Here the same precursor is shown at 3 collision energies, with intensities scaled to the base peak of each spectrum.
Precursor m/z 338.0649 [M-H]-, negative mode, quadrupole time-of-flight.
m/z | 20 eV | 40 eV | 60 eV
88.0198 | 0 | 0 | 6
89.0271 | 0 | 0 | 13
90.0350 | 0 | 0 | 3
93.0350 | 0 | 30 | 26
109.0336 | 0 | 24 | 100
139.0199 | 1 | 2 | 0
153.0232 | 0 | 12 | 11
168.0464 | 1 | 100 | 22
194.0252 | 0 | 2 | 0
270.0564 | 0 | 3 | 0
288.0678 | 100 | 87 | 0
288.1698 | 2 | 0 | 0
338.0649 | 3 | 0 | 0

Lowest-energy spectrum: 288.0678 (C15H11FNO4-) on top. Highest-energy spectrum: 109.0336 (C6H4FN-) on top.
1. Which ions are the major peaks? 288.0678 C15H11FNO4-, 168.0464 C8H7FNO2-, 153.0232 C7H4FNO2-, 109.0336 C6H4FN-, 93.0350 C6H5O-, 89.0271 C6H3N-
2. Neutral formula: C16H12F3NO4
3. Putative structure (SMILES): c1cccc(C(=O)Nc2ccc(F)c(C(=O)OC)c2)c1OC(F)F
4. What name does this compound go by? methyl 5-[2-(difluoromethoxy)benzamido]-2-fluorobenzoate
